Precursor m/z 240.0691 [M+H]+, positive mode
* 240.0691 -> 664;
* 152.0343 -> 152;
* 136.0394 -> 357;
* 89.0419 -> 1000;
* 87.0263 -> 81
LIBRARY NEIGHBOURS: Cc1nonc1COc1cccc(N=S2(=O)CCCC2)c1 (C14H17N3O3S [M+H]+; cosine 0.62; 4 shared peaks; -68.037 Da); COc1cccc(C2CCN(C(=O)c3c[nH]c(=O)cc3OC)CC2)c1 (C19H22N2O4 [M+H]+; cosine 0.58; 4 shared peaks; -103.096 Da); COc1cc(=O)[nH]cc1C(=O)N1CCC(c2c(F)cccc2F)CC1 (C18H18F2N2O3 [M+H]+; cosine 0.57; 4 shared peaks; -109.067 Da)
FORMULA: C11H13NO3S
SMILES: O=C(O)c1cccc(N=S2(=O)CCCC2)c1
INSTRUMENT: Orbitrap ID-X
COLLISION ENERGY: NCE 15
